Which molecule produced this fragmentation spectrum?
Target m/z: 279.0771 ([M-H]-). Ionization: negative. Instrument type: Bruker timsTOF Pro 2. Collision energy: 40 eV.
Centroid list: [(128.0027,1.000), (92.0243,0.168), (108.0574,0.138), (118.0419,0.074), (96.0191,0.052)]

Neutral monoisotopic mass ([M-H]-): 279.0771 + 1.0073 = 280.0844 Da
Mass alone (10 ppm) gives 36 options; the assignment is C11H13ClN6O, error +1.6 ppm, RDBE 8.
Candidate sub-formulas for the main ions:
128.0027 C4H3ClN3-, loss of C7H9N3O
118.0419 C6H4N3-, loss of C5H8ClN3O
108.0574 C5H6N3-, loss of C6H6ClN3O
96.0191 C3H2N3O-, loss of C8H10ClN3
92.0243 C4H2N3-, loss of C7H10ClN3O
Correct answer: Clc1cnc(NCC2CCOC2c2ncn[nH]2)nc1 with formula C11H13ClN6O
